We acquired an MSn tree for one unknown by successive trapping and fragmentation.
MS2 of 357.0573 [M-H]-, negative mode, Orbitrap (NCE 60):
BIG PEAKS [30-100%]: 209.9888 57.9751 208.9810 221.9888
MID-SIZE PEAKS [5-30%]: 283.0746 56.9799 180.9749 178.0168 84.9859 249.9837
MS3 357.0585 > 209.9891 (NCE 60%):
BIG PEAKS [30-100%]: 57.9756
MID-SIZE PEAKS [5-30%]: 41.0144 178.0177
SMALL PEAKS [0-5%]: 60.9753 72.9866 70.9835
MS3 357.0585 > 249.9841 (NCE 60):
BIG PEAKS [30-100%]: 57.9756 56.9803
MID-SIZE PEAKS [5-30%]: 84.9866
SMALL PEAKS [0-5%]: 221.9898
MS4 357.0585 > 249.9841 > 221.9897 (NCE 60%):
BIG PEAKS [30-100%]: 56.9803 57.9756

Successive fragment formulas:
C17H14ClN4OS- -(C9H9NO)-> C8H5ClN3S-
C17H14ClN4OS- -(C7H9N)-> C10H5ClN3OS- -(CO)-> C9H5ClN3S-
1. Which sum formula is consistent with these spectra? C17H15ClN4OS
2. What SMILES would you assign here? Cc1ccccc1NC(=O)CSc1n[nH]c(-c2ccc(Cl)cc2)n1
3. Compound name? 2-{[3-(4-chlorophenyl)-1H-1,2,4-triazol-5-yl]sulfanyl}-N-(2-methylphenyl)acetamide
